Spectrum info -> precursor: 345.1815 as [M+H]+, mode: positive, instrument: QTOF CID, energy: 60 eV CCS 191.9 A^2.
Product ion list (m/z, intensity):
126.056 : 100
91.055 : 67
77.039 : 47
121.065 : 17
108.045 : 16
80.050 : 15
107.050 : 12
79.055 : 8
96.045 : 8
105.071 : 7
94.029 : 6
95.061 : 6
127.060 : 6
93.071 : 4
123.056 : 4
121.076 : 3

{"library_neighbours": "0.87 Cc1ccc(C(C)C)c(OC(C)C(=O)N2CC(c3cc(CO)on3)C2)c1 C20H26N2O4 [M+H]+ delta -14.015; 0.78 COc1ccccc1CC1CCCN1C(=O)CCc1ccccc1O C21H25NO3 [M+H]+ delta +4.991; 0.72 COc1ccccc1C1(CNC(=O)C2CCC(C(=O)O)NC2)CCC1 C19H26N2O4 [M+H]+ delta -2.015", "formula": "C19H24N2O4", "fragments": "126.056 C6H8NO2+, 121.065 C8H9O+, 108.045 C6H6NO+, 91.055 C7H7+, 77.039 C6H5+", "diagnostic_ions": "91.055 = benzyl/tropylium, 77.039 = phenyl", "smiles": "CCC(C)c1ccccc1OCC(=O)N1CC(c2cc(CO)on2)C1"}
